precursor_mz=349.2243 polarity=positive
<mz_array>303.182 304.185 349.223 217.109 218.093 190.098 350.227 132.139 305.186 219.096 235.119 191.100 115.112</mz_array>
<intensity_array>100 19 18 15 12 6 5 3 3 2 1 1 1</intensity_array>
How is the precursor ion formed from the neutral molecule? [M+H]+
Formulas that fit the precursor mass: C11H28N10OS (+0.6 ppm), C18H28N4O3 (+2.5 ppm), C16H25FN8 (-4.6 ppm); 21 CHNOPSFCl formulas within 10 ppm
What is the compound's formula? C18H28N4O3
Best-matching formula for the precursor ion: C18H29N4O3+
Assign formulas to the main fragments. 303.182 C16H23N4O2+; 218.093 C11H12N3O2+; 217.109 C11H13N4O+
What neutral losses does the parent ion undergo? C2H6O (ethanol) to 303.182
Top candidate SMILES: CCOCC(NC(=O)C1CCN(c2oc(C)nc2C#N)CC1)C(C)C
Instrument: Bruker timsTOF Pro 2
Collision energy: 20 eV
CCS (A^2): 184.2
